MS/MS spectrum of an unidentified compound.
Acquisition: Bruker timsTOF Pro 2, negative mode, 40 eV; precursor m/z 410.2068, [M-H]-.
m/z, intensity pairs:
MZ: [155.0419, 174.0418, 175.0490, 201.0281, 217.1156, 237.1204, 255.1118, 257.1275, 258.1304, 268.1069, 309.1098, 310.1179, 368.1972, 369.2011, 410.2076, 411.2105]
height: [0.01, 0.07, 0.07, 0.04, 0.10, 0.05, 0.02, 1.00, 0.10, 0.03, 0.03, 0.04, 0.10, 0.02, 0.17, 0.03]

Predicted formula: C21H28F3N3O2. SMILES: CC(=O)N1CCC(C(=O)Nc2cc(C(F)(F)F)ccc2NC2CCCCC2)CC1.
